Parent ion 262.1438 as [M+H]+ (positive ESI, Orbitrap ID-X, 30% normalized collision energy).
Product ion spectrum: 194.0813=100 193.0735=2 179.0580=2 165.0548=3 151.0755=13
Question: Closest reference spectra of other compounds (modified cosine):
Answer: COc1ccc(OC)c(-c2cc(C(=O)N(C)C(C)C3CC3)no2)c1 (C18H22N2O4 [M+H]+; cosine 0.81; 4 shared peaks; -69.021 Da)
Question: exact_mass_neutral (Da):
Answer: 261.1365
Question: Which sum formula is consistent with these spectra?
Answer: C15H19NO3
Question: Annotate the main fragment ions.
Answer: 194.0813 C10H12NO3+; 151.0755 C9H11O2+
Question: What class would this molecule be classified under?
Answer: Organoheterocyclic compounds > Isoindoles and derivatives > Isoindolines
Question: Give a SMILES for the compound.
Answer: c1(C)c(OCC=C(C)C)cc2c(c1OC)CNC2=O
Question: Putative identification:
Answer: Zinnimidine
Question: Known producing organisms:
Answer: Alternaria porri, Alternaria cichorii
